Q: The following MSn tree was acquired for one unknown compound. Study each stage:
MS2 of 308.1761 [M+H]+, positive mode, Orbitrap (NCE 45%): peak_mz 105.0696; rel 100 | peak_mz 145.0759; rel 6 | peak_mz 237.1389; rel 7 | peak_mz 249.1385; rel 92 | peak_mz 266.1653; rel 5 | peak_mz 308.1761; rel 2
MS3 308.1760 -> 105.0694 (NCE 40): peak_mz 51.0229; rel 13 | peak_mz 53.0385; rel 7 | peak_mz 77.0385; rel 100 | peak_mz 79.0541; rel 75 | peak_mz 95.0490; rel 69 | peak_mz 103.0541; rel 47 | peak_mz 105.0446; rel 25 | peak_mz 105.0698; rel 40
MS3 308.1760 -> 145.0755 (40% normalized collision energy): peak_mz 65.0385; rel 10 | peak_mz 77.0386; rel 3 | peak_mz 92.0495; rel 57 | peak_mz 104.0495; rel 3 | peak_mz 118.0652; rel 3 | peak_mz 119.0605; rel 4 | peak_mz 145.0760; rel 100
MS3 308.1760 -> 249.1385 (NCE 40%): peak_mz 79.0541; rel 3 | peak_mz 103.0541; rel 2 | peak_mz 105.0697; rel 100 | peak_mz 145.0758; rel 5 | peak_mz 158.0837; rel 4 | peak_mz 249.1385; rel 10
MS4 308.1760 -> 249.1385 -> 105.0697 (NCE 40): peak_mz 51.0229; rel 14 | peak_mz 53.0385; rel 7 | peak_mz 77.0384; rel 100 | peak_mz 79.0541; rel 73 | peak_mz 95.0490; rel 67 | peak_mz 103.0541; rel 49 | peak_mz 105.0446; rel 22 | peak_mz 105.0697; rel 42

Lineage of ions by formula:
C19H22N3O+ -(C11H13N3O)-> C8H9+
C19H22N3O+ -(C10H13NO)-> C9H9N2+
C19H22N3O+ -(C2H5NO)-> C17H17N2+ -(C9H8N2)-> C8H9+
{"formula": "C19H21N3O", "smiles": "c1cccc2c1nc(CCNC(C)=O)n2CCc1ccccc1"}
